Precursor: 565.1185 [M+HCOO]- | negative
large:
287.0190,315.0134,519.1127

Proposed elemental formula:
C24H24O13
Likely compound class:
Flavonoids / Flavonoid glycosides
Natural-product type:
Shikimates and Phenylpropanoids > Flavonoids > Flavonols
Structure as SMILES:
COc1c(O)cc(-c2oc3cc(O)cc(O)c3c(=O)c2OC2OC(C)C(OC(C)=O)C(O)C2O)cc1O
Found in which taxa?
Syzygium cumini
Instrument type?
Orbitrap ID-X
CE:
NCE 15/20/60 merged
